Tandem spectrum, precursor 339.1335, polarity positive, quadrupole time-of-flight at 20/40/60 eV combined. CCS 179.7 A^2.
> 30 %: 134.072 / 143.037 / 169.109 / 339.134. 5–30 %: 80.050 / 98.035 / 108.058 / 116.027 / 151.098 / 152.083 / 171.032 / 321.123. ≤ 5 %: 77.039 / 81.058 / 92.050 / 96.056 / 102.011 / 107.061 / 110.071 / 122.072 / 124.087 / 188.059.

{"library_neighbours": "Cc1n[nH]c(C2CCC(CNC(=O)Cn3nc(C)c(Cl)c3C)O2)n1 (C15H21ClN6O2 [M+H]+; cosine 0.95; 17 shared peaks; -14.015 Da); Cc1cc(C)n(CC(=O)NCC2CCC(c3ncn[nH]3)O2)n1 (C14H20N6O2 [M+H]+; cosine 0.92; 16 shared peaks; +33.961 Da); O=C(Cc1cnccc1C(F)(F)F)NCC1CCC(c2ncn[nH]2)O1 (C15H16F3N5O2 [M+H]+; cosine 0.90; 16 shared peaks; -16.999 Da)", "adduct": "[M+H]+", "formula": "C14H19ClN6O2", "fragments": "169.109 C7H13N4O+, 143.037 C6H8ClN2+, 134.072 C7H8N3+", "rdbe": "8", "smiles": "Cc1nn(CC(=O)NCC2CCC(c3ncn[nH]3)O2)c(C)c1Cl"}
